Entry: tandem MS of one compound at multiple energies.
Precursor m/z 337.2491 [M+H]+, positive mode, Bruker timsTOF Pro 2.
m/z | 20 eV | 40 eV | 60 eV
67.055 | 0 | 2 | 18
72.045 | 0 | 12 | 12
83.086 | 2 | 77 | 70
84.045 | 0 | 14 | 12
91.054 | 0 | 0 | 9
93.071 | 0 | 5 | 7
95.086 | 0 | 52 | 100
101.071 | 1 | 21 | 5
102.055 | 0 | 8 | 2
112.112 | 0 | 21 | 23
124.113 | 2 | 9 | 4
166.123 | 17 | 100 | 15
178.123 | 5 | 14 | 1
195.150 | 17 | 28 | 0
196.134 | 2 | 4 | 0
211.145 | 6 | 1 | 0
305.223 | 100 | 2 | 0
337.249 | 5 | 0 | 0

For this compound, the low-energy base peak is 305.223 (C18H29N2O2+) and the high-energy base peak is 95.086 (C7H11+).
{"fragments": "305.223 C18H29N2O2+, 195.150 C11H19N2O+, 178.123 C11H16NO+, 166.123 C10H16NO+, 112.112 C7H14N+, 101.071 C4H9N2O+, 95.086 C7H11+, 84.045 C4H6NO+", "formula": "C19H32N2O3", "name": "1-cyclohexanecarbonyl-N-[(1-methoxycyclohexyl)methyl]azetidine-3-carboxamide", "smiles": "O=C(C1CCCCC1)N1CC(C(=O)NCC2(OC)CCCCC2)C1"}
